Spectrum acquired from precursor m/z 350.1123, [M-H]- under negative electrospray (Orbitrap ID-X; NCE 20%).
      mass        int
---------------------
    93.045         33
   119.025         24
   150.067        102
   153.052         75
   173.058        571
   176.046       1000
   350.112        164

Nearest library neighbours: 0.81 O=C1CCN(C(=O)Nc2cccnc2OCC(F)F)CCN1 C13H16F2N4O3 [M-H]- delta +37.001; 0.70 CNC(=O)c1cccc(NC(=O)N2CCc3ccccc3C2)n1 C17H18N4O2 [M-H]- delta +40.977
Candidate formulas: C17H16F3N3O2 (+0.3 ppm), C18H20F2NO2P (-1.1 ppm), C10H16F3N9S (-1.6 ppm), C20H18FN3S (-2.8 ppm), C13H25Cl2F2NO3 (+4.6 ppm); 42 CHNOPSFCl formulas within 5 ppm
From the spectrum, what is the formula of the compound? C17H16F3N3O2
Does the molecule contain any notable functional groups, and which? amide; benzene ring; pyridine; trifluoromethyl
Which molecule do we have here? N-methyl-6-{2-[4-(trifluoromethyl)phenyl]propanamido}pyridine-3-carboxamide
Structure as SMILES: CNC(=O)c1ccc(NC(=O)C(C)c2ccc(C(F)(F)F)cc2)nc1
